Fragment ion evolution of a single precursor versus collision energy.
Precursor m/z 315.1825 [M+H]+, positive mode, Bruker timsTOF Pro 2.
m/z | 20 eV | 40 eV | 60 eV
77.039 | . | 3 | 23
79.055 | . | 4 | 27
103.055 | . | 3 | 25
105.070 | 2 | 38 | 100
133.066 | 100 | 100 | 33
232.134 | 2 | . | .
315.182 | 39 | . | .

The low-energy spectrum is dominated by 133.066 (C9H9O+), the high-energy spectrum by 105.070 (C8H9+).
1. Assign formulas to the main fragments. 133.066 C9H9O+, 105.070 C8H9+, 103.055 C8H7+, 77.039 C6H5+
2. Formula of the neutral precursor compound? C17H22N4O2
3. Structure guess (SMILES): c1(C)ccc(C(=O)N2CC(OC)CC2c2nncn2C)c(C)c1
